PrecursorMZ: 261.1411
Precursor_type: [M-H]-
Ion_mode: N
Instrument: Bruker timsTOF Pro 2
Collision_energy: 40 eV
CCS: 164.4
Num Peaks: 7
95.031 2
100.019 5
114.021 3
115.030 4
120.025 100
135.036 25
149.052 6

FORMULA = C15H19FN2O
SMILES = N#Cc1c(F)cccc1NCC(O)C1CCCCC1
